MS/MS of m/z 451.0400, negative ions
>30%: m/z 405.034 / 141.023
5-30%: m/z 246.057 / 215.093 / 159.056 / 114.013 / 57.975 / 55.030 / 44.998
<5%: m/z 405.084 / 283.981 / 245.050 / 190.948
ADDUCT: [M+HCOO]-
FORMULA: C18H16Cl2N4OS
RDBE: 12
SMILES: Cn1c(CNC(=O)c2ccccc2)nnc1SCc1ccc(Cl)c(Cl)c1
INSTRUMENT: Orbitrap ID-X, MSn scans merged into one pseudo-MS2
COLLISION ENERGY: stepped or merged NCE 15/20/40/60
